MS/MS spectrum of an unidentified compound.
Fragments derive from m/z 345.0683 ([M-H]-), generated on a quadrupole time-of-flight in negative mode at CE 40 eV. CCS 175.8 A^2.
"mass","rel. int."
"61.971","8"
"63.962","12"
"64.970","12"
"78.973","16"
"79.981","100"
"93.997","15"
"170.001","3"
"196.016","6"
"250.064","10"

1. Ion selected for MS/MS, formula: C14H18ClN2O4S-
2. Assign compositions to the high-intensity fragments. 250.064 C13H13ClNO2-; 196.016 C9H7ClNO2-; 93.997 CH4NO2S-; 79.981 H2NO2S-; 64.970 HO2S-; 63.962 O2S-; 61.971 NOS-
3. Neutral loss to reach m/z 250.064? CH5NO2S
4. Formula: C14H19ClN2O4S
5. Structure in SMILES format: COc1cc(Cl)ccc1C(=O)N1CCCC(CS(N)(=O)=O)C1
